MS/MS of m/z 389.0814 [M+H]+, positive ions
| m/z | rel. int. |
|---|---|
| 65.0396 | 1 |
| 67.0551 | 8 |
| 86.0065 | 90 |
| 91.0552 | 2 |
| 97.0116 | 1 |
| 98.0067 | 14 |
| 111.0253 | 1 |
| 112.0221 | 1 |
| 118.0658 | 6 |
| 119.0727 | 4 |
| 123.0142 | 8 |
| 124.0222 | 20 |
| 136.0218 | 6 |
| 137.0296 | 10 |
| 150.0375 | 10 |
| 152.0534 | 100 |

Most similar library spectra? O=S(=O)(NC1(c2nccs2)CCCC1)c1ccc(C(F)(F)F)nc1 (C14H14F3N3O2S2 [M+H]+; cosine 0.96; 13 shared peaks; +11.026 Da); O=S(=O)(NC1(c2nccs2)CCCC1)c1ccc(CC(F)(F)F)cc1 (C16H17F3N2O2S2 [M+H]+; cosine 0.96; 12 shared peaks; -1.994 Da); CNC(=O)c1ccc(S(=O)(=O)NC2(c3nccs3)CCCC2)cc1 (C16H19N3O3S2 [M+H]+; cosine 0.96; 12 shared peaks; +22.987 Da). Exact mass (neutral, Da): 388.0727. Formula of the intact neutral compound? C16H18F2N2O3S2. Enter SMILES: O=S(=O)(NC1(c2nccs2)CCCC1)c1ccc(OCC(F)F)cc1. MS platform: Bruker timsTOF Pro 2. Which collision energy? 60 eV. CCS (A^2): 186.6.
